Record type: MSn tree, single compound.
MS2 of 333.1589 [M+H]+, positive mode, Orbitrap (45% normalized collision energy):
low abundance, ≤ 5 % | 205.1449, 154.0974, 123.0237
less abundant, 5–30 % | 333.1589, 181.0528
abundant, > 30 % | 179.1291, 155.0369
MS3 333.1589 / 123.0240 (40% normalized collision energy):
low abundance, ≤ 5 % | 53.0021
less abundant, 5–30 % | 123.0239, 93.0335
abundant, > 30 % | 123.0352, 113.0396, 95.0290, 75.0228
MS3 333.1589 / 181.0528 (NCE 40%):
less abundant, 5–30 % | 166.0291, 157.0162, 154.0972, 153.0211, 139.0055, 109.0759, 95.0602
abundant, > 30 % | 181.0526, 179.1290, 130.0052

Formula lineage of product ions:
C16H22ClN6+, minus C7H12N4 gives C9H10ClN2+
1. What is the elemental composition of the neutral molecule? C16H21ClN6
2. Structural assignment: Cc1cc(N(C)C)nc(N2CCN(c3ccc(Cl)cn3)CC2)n1
